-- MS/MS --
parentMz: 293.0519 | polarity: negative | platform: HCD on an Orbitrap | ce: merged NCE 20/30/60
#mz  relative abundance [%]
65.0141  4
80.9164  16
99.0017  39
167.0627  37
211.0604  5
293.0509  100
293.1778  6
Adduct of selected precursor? [M-H]-. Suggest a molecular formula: C14H15ClN2OS. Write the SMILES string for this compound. CC(C)C(C(=O)Nc1nccs1)c1ccc(Cl)cc1. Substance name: 4-CMTB.
